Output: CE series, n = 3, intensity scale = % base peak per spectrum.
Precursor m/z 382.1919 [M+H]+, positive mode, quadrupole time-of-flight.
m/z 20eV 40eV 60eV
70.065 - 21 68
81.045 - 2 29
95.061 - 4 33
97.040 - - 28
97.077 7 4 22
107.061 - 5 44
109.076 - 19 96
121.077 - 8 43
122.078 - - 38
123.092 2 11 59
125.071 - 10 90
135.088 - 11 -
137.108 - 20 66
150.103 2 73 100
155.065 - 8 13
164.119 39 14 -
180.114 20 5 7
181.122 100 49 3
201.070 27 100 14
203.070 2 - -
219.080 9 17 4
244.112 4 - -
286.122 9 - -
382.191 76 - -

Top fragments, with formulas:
180.114 C9H14N3O+, 164.119 C9H14N3+, 155.065 C7H11N2S+, 150.103 C8H12N3+, 137.108 C8H13N2+, 125.071 C6H9N2O+, 123.092 C7H11N2+, 121.077 C7H9N2+
Neutral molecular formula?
C17H27N5O3S
Canonical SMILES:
CCc1nn(C)c(CC)c1S(=O)(=O)N1CCOC(c2cnn(CC)c2)C1
